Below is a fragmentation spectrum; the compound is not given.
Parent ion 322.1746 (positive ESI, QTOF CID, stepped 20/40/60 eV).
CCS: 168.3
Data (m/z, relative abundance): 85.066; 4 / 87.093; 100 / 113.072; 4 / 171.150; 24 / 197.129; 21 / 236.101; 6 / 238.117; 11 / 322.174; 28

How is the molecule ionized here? [M+H]+
What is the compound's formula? C14H22F3N3O2
Suggested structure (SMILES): CC(C)(C)C(=O)N1CCN(C(=O)NC2(C(F)(F)F)CC2)CC1
What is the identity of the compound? 4-(2,2-dimethylpropanoyl)-N-[1-(trifluoromethyl)cyclopropyl]piperazine-1-carboxamide
